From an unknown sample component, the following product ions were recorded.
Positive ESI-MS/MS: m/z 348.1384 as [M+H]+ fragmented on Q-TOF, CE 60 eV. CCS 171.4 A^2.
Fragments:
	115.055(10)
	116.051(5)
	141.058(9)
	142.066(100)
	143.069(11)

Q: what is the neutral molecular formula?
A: C17H21N3O3S
Q: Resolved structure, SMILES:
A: CNC(=O)C1CCCCN1S(=O)(=O)Cc1cccc2cccnc12
